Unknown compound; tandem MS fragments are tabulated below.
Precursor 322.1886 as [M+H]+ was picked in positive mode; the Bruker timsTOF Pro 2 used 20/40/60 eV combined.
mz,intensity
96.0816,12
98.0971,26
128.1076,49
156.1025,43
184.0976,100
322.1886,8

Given [M+H]+, one obtains M = 322.1886 - 1.0073 = 321.1813 Da.
Only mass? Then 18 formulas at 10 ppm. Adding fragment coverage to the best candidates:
C12H24FN5O4 +0.3 ppm, 100%
C13H28N3O4P -1.3 ppm, 100%
C15H23N5O3 +3.8 ppm, 100%
C10H24ClN9O +6.5 ppm, 100%
Fragment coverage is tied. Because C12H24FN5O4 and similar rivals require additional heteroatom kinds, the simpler C15H23N5O3 is chosen (+3.8 ppm; RDBE 7).
Assigned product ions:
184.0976 C9H14NO3+, loss of C6H10N4
156.1025 C8H14NO2+, loss of C7H10N4O
128.1076 C7H14NO+, loss of C8H10N4O2
98.0971 C6H12N+, loss of C9H12N4O3
96.0816 C6H10N+, loss of C9H14N4O3
Which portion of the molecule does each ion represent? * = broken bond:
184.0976 *C(=O)CN1CCCCC(OC)C1=O
156.1025 *CN1CCCCC(OC)C1=O
Thus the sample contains 3-methoxy-1-(2-{2-methyl-5H,6H,7H,8H-[1,2,4]triazolo[1,5-a]pyrazin-7-yl}-2-oxoethyl)azepan-2-one (C15H23N5O3), drawn as COC1CCCCN(CC(=O)N2CCn3nc(C)nc3C2)C1=O.
